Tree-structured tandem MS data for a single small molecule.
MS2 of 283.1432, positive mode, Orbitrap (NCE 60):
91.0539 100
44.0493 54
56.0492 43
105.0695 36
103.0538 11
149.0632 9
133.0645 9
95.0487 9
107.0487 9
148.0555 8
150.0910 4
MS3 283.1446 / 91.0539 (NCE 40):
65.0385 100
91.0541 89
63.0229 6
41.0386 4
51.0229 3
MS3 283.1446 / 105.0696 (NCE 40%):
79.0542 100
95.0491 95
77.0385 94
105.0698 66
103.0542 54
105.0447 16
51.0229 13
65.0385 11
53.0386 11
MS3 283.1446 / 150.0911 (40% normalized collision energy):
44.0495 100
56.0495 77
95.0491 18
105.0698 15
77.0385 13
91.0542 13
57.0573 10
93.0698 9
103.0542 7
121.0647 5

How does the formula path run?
C17H19N2O2+, minus C10H12N2O2 gives C7H7+
C17H19N2O2+, minus C9H10N2O2 gives C8H9+
C17H19N2O2+, minus C8H7NO gives C9H12NO+
Adduct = [M+H]+
Formula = C17H18N2O2
Smiles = N(Cc1ccccc1)C(=O)N1CCOc2ccccc2C1
